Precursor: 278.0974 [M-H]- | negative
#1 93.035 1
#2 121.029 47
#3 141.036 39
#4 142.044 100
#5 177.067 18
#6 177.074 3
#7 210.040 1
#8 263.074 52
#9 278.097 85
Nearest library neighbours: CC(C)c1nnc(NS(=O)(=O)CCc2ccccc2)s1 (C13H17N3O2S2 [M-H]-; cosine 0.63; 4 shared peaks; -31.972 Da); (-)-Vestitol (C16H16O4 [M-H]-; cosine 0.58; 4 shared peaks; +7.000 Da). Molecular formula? C13H17N3O2S. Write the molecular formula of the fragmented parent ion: C13H16N3O2S-. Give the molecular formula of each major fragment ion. 263.074 C12H13N3O2S-, 142.044 C5H8N3S-, 121.029 C7H5O2-. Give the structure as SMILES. c1(NCc2ccc(OC)c(O)c2)nnc(CCC)s1. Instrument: Bruker timsTOF Pro 2. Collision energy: 20 eV. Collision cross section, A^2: 174.1.
